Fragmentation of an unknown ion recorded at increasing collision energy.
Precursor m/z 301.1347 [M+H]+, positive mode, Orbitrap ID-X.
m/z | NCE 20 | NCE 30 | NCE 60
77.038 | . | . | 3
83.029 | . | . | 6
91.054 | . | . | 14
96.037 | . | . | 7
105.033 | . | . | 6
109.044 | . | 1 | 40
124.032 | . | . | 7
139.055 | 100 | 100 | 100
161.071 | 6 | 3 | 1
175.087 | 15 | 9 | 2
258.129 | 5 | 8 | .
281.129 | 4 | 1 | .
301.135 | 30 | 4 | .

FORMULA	C17H17FN2O2
SMILES	COc1cccc(CNc2ccc3c(c2)C(=O)NCC3)c1F
